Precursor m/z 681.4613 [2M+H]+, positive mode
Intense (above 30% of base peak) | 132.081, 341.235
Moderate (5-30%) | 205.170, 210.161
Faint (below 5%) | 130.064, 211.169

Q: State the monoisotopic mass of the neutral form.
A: 340.2263
Q: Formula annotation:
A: C20H28N4O
Q: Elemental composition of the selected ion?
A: C40H57N8O2+
Q: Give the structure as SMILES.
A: Cc1n[nH]c(C)c1CC(=O)N(CC(C)C)C1CCCc2cccnc21
Q: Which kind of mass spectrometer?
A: Bruker timsTOF Pro 2
Q: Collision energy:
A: 40 eV
Q: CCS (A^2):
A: 256.4
